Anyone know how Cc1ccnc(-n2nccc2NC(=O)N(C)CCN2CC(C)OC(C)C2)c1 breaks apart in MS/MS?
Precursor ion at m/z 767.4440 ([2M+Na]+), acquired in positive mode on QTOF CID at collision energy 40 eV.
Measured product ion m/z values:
m/z 195.1485 = 84 / 223.0595 = 1000 (C10H8N4NaO+) / 242.0701 = 21.
Ion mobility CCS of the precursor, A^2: 271.2
